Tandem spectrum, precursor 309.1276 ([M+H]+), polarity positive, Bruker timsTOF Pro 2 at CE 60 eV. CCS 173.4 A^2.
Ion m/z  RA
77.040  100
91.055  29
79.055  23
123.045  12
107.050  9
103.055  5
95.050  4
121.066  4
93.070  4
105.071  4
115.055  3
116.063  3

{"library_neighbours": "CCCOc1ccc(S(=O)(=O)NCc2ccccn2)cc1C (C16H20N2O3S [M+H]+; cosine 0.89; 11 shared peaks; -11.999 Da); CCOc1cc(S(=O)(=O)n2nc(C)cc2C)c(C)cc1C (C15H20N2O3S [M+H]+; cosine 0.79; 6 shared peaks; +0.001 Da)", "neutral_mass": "308.1195", "candidate_formulas": "C10H15F3N6O2 (-1.7 ppm), C15H20N2O3S (+2.8 ppm), C12H19ClF2N4O (-4.0 ppm); 41 CHNOPSFCl formulas within 10 ppm", "formula": "C15H20N2O3S", "fragments": "91.055 C7H7+; 79.055 C6H7+; 77.040 C6H5+", "groups": "benzene ring, pyrazole", "smiles": "CCCOc1ccc(S(=O)(=O)n2nc(C)cc2C)cc1C", "name": "3,5-dimethyl-1-(3-methyl-4-propoxybenzenesulfonyl)-1H-pyrazole"}
